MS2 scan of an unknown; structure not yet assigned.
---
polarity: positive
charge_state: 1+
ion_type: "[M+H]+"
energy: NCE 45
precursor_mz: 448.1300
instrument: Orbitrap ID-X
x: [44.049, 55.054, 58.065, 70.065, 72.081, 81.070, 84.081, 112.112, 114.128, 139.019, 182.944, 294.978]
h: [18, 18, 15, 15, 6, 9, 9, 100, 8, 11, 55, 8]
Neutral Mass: 447.1209
Precursor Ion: C23H28BrFNO2+
Fragments: 182.944 C7H4BrO+; 139.019 C7H4FO2+; 112.112 C7H14N+; 84.081 C5H10N+; 70.065 C4H8N+; 58.065 C3H8N+; 55.054 C4H7+; 44.049 C2H6N+
Formula: C23H27BrFNO2
Rdbe: 10
Class: Benzenoids > Benzene and substituted derivatives > Benzophenones
Groups: ketone; tertiary amine; benzene ring; aryl fluoride; aryl bromide
Smiles: C=CCN(C)CCCCCCOc1ccc(C(=O)c2ccc(Br)cc2)c(F)c1
Name: Ro 48-8071
